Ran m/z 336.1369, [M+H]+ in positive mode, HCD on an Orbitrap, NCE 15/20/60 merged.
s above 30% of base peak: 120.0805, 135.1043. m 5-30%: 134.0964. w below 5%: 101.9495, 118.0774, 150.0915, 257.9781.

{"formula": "C16H21N3O3S", "smiles": "CNC(=O)c1cc(S(=O)(=O)N(C)c2cccc(C)c2C)cn1C"}
